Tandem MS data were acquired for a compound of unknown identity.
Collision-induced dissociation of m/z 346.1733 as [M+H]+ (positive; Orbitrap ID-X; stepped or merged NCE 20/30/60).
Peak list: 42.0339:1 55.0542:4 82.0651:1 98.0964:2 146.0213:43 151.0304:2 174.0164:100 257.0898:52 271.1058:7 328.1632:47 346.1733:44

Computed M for [M+H]+: 346.1733 - 1.0073 = 345.1660
21 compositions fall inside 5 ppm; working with C16H22F3N3O2 (-1.1 ppm; RDBE 6).
Can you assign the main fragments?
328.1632 C16H21F3N3O+, loss of water (H2O)
271.1058 C13H14F3N2O+, loss of C3H9NO
257.0898 C12H12F3N2O+, loss of C4H11NO
174.0164 C7H3F3NO+, loss of C9H20N2O
146.0213 C6H3F3N+, loss of C10H20N2O2
55.0542 C4H7+, loss of C12H16F3N3O2
Here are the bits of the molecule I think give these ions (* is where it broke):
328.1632 *C(C)(C)CN1CCN(C(=O)c2ccncc2C(F)(F)F)CC1C
257.0898 *CCN(CC(*)C)C(=O)c1ccncc1C(F)(F)F
174.0164 *C(=O)c1ccncc1C(F)(F)F
146.0213 *c1ccncc1C(F)(F)F
Verdict: 2-methyl-1-{2-methyl-4-[3-(trifluoromethyl)pyridine-4-carbonyl]piperazin-1-yl}propan-2-ol, formula C16H22F3N3O2, SMILES CC1CN(C(=O)c2ccncc2C(F)(F)F)CCN1CC(C)(C)O.
